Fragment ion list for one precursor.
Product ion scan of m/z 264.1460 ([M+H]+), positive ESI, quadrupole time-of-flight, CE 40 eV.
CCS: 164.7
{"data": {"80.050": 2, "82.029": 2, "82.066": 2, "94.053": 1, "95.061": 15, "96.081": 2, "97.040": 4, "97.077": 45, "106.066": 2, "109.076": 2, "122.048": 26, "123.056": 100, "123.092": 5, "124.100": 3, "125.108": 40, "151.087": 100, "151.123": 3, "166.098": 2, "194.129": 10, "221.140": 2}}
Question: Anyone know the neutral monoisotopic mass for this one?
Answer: 263.1382
Question: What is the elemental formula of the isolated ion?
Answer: C12H18N5O2+
Question: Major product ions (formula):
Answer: 151.087 C8H11N2O+, 123.056 C6H7N2O+, 97.077 C5H9N2+
Question: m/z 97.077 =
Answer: C5H9N2+
Question: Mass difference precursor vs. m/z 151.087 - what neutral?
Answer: C4H7N3O
Question: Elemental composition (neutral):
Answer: C12H17N5O2
Question: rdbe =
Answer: 7
Question: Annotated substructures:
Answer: amide; pyrazole
Question: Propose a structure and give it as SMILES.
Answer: c1nc(C(C)NC(=O)c2c(C)nn(CC)c2C)no1
